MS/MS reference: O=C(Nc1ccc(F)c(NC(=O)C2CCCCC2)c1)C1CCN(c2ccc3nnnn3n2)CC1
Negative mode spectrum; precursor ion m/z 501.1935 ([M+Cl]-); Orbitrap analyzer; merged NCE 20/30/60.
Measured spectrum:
65.0140 (59), 66.0346 (32) = C4H4N-, 67.0184 (89) = C4H3O-, 104.0377 (33), 125.0517 (89) = C6H6FN2-, 132.0325 (91), 215.1184 (472) = C13H15N2O-, 229.0835 (140) = C10H9N6O-
235.1244 (128) = C16H15N2-, 241.0978 (46), 362.1871 (448), 382.1918 (83), 389.1980 (84), 409.2045 (45), 465.2169 (999) = C23H26FN8O2-
